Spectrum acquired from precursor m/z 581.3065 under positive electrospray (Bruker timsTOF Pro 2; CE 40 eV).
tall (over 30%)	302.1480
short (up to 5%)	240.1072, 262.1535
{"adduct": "[2M+Na]+", "neutral_mass": "279.1583", "formula": "C14H21N3O3", "fragments": "302.1480 C14H21N3NaO3+, 262.1535 C12H21N3NaO2+", "smiles": "CNC(=O)C1(COC)CCCN1C(=O)c1ccn(C)c1"}
